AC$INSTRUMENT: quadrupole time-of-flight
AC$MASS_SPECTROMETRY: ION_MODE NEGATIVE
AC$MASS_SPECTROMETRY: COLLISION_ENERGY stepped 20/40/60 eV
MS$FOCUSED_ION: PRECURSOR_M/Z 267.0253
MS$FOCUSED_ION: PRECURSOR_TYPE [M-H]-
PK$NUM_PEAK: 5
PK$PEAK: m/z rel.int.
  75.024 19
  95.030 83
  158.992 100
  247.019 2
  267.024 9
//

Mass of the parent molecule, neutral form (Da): 268.0318. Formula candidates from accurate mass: C11H7ClF2N4 (-0.6 ppm), C5H8F4N2O6 (+2.7 ppm), C11H9FN2O3S (+2.9 ppm), C13H7F3O3 (-8.0 ppm), C8H13O8P (-8.3 ppm); 48 CHNOPSFCl formulas within 10 ppm. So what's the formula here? C11H9FN2O3S. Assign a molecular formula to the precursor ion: C11H8FN2O3S-. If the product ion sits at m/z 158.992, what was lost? C5H4N2O. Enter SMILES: O=S(=O)(Nc1cccnc1O)c1ccccc1F.
